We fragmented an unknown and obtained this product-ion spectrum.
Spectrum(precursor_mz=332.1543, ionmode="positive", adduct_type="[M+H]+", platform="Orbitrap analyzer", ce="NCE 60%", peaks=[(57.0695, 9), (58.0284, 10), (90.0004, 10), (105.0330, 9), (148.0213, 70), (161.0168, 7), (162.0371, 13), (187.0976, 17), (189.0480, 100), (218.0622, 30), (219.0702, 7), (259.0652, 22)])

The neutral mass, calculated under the [M+H]+ assumption, is 332.1543 - 1.0073 = 331.1470 Da.
5 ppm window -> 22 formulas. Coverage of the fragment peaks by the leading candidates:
C10H20F3N5O4 +0.9 ppm, 81%
C16H21N5OS +1.0 ppm, 97%
C15H23ClFN3O2 +2.2 ppm, 54%
A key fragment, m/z 90.0004, matches C2H4NOS+ derived from C16H21N5OS and has no counterpart in C10H20F3N5O4.
C16H21N5OS accounts for the largest share of fragment intensity and is selected (+1.0 ppm, RDBE 9).
Top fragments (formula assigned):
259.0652 C12H11N4OS+, loss of C4H11N
219.0702 C10H11N4S+, loss of C6H11NO
187.0976 C10H11N4+, loss of C6H11NOS
90.0004 C2H4NOS+, loss of C14H18N4
58.0284 C2H4NO+, loss of C14H18N4S
57.0695 C4H9+, loss of C12H13N5OS; butyl cation
Bond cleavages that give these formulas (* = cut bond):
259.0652 *C(=O)CSc1nnc2n1CCN2c1ccccc1
219.0702 *Sc1nnc2n1CCN2c1ccccc1
187.0976 *c1nnc2n1CCN2c1ccccc1
90.0004 *NC(=O)CS*
Pretty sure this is CC(C)(C)NC(=O)CSc1nnc2n1CCN2c1ccccc1 - formula checks out as C16H21N5OS.
